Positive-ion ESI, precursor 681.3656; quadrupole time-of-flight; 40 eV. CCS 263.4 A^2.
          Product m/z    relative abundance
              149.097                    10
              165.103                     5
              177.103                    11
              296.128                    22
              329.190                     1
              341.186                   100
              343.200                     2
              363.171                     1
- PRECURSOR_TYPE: [2M+H]+
- Top-ranked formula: C20H24N2O3
- Assign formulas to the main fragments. 341.186 C20H25N2O3+, 296.128 C18H18NO3+, 177.103 C10H13N2O+
- Suggested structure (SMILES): CCNC(=O)c1cccc(NC(=O)COc2cc(C)ccc2CC)c1
